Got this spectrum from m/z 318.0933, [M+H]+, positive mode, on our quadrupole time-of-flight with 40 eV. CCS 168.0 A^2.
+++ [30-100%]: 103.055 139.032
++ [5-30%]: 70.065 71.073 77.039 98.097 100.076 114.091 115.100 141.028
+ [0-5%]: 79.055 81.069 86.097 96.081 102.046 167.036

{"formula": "C14H20ClNO3S", "smiles": "Cc1cc(S(=O)(=O)N2CC(C)OC(C)C2)c(C)cc1Cl"}
